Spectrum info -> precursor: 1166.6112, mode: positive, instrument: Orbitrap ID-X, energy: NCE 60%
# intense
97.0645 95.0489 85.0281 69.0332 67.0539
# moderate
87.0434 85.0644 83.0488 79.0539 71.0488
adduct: [M+NH4]+
formula: C59H88O22
class: Steroidal glycosides
smiles: COC1CC(OC2CCC3(C)C(=CCC4C3C(OC(C)=O)C(OC(=O)C=Cc3ccccc3)C3(C)C(C(C)O)CCC43O)C2)OC(C)C1OC1CC(OC)C(OC2OC(C)C(OC3OC(CO)C(O)C(O)C3O)C(OC)C2O)C(C)O1
